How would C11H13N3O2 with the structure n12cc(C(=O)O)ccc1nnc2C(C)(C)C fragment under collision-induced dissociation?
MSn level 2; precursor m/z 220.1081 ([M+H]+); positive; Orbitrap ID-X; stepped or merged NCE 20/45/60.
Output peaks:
-----
64.018=8
93.044=11
119.024=11
136.050=7 <C6H6N3O+>
164.045=21 <C7H6N3O2+>
176.118=6 <C10H14N3+>
220.108=100 <C11H14N3O2+>
-----
